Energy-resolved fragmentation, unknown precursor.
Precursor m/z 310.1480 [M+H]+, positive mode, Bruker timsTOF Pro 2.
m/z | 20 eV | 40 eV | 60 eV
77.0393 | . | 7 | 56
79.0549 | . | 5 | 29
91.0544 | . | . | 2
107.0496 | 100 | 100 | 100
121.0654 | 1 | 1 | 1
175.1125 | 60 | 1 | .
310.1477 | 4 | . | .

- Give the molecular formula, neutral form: C16H23NO3S
- Give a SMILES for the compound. C1CCC(Oc2ccccc2CN2CCS(=O)(=O)CC2)C1
